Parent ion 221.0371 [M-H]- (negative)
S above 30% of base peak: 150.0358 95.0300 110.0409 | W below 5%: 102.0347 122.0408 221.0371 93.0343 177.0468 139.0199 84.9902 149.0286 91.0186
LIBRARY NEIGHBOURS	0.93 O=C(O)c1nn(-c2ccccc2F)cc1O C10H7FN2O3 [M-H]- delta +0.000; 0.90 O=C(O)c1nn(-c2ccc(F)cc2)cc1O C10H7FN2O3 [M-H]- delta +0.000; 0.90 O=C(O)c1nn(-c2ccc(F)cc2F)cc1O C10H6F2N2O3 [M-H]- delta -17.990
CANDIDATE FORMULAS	C10H7FN2O3 (+1.4 ppm), C5H10F4N2OS (-2.8 ppm), C7H11ClF4O (+4.1 ppm), C6H11F4O2P (+4.9 ppm); 11 CHNOPSFCl formulas within 5 ppm
FORMULA	C10H7FN2O3
PRECURSOR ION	C10H6FN2O3-
SMILES	c1ccc(F)cc1-n1cc(O)c(C(=O)O)n1
INSTRUMENT	Orbitrap ID-X
COLLISION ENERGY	NCE 30
